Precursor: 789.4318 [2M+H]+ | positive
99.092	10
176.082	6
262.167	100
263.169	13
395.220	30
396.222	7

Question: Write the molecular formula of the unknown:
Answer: C21H26N6O2
Question: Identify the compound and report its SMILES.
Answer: Cc1cccc(NC(=O)N2CCN(Cc3cc(-c4cnn(C)c4C)no3)CC2)c1
Question: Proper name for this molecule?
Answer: 4-{[3-(1,5-dimethyl-1H-pyrazol-4-yl)-1,2-oxazol-5-yl]methyl}-N-(3-methylphenyl)piperazine-1-carboxamide
Question: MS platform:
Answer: Bruker timsTOF Pro 2
Question: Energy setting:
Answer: stepped 20/40/60 eV
Question: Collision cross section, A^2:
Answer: 277.2
